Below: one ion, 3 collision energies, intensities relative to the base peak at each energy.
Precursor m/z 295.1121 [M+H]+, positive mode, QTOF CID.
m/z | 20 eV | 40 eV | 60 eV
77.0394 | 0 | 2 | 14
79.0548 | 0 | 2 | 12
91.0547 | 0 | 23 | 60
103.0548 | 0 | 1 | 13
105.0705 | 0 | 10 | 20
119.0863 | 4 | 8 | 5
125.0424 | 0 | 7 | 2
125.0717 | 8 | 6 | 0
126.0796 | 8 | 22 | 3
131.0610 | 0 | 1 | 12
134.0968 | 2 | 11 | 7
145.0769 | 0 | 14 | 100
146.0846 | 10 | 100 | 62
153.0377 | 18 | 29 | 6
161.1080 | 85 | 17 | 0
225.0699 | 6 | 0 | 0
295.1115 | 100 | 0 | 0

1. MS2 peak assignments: 153.0377 C8H9OS+; 126.0796 C6H10N2O+; 105.0705 C8H9+; 103.0548 C8H7+; 91.0547 C7H7+; 77.0394 C6H5+
2. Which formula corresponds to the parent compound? C14H18N2O3S
3. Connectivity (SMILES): CCCc1nc(CS(=O)(=O)c2ccc(C)c(C)c2)no1
